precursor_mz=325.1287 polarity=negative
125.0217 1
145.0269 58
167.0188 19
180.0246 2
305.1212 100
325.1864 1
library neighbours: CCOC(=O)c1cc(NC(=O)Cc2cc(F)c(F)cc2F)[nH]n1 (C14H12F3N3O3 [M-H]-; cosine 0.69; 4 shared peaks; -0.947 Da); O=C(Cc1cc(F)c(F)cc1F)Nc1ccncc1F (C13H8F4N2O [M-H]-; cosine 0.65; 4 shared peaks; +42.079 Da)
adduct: [M-H]-
neutral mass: 326.1354
formula: C15H17F3N4O
precursor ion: C15H16F3N4O-
fragments: 305.1212 C15H15F2N4O-; 145.0269 C7H4F3-
smiles: O=C(Cc1cc(F)c(F)cc1F)NCc1nnc(C(C)C)n1C
instrument: Bruker timsTOF Pro 2
collision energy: 20 eV
ccs: 183.1
